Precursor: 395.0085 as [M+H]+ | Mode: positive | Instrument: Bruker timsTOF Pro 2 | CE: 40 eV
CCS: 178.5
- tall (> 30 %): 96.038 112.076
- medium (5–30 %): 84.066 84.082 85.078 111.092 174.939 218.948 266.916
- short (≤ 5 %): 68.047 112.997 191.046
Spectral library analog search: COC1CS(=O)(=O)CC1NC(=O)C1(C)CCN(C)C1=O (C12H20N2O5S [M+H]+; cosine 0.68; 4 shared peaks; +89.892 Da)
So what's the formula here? C13H16BrFN2O4S
Any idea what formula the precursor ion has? C13H17BrFN2O4S+
Top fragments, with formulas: 112.076 C6H10NO+; 96.038 C6H5F+; 84.082 C5H10N+
Peaks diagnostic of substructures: 84.082 = tetrahydropyridinium (piperidine type)
Proposed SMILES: COc1cc(Br)c(F)cc1S(=O)(=O)NC1CCN(C)C(=O)C1
Q: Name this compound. 4-bromo-5-fluoro-2-methoxy-N-(1-methyl-2-oxopiperidin-4-yl)benzene-1-sulfonamide
